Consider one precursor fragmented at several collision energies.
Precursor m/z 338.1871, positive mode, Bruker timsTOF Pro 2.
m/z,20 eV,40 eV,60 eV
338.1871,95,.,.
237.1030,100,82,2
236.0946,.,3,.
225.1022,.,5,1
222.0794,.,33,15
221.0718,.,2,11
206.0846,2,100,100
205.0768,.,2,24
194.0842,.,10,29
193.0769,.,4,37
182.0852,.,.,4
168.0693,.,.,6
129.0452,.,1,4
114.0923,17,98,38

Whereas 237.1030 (C15H13N2O+) is the most intense fragment under gentle conditions, 206.0846 (C14H10N2+) prevails under harsh ones.
1. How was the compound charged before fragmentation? [M+H]+
2. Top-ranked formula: C20H23N3O2
3. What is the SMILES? COc1ccc(-n2c(CN3CCOCC3C)nc3ccccc32)cc1
